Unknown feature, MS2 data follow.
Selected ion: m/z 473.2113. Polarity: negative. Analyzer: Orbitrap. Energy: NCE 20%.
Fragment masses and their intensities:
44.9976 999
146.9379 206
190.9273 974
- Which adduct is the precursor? [M+HCOO]-
- Neutral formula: C22H26F2N6O
- Predicted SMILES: CC(C)n1c(N2CC3CN(C(=O)c4cn(C)nc4C(F)F)CC3C2)nc2ccccc21
